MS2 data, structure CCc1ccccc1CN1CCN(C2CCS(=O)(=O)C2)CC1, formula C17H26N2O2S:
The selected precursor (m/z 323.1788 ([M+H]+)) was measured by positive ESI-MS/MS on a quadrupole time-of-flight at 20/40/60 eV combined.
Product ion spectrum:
323.1793 (rel. int. 79) (C17H27N2O2S+); 203.0857 (rel. int. 4); 119.0862 (rel. int. 100) (C9H11+); 117.0705 (rel. int. 17) (C9H9+); 115.0549 (rel. int. 4) (C9H7+); 104.0627 (rel. int. 5) (C8H8+); 103.0550 (rel. int. 6) (C8H7+); 93.0708 (rel. int. 3) (C7H9+); 91.0551 (rel. int. 27) (C7H7+); 84.0691 (rel. int. 2) (C4H8N2+); 77.0394 (rel. int. 4) (C6H5+)
CCS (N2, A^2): 177.5
